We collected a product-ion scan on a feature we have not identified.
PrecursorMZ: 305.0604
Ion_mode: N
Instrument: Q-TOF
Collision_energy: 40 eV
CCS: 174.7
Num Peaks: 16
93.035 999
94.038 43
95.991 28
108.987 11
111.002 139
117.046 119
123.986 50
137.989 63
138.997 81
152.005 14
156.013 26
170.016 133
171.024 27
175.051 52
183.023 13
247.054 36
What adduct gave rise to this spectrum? [M-H]-
Q: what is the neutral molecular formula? C14H14N2O4S
Report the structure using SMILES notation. C(=O)(OC)c1sc(NC(=O)COc2ccccc2)nc1C
